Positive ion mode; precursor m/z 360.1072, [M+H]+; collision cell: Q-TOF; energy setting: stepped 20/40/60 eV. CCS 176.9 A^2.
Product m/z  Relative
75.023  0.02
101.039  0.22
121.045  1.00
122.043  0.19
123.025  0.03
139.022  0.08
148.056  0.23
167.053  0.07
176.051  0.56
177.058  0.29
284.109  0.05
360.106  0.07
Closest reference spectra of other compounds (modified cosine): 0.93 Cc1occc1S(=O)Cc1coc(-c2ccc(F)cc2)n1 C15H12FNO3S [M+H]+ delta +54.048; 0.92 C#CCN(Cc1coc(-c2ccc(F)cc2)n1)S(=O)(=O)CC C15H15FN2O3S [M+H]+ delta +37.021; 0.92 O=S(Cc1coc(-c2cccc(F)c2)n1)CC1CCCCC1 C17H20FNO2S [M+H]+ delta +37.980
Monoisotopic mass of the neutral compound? 359.0991
What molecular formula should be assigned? C19H18FNO3S
For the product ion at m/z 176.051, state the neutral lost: C9H12O2S
Give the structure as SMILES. Cc1ccccc1OCCS(=O)Cc1coc(-c2ccc(F)cc2)n1
